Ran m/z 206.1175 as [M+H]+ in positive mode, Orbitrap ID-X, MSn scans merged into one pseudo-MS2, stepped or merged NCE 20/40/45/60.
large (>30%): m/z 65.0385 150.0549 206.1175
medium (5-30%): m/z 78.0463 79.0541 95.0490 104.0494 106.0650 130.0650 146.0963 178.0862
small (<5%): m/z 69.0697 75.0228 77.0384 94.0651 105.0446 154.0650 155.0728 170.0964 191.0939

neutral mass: 205.1103
candidate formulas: C12H15NO2 (-0.3 ppm), C5H15N7S (-3.6 ppm), C7H16ClN5 (+3.9 ppm)
formula: C12H15NO2
fragments: 178.0862 C10H12NO2+, 150.0549 C8H8NO2+, 146.0963 C10H12N+, 130.0650 C9H8N+, 106.0650 C7H8N+, 95.0490 C6H7O+, 79.0541 C6H7+, 65.0385 C5H5+
smiles: O=C(O)c1ccc(N2CCCCC2)cc1
